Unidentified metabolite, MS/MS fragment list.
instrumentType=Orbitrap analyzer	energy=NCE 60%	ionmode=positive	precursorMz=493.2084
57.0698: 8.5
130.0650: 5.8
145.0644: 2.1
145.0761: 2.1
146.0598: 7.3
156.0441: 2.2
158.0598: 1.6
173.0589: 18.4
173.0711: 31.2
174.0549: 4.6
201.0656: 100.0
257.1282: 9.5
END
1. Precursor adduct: [M+H]+
2. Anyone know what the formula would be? C26H28N4O6
3. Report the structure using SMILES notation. n1(Cc2nc(-c3cc(OC)c(OC)c(OC)c3)no2)nc(-c2ccc(OCCCC)cc2)ccc1=O
4. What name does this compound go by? 6-(4-BUTOXYPHENYL)-2-{[3-(3,4,5-TRIMETHOXYPHENYL)-1,2,4-OXADIAZOL-5-YL]METHYL}-2,3-DIHYDROPYRIDAZIN-3-ONE
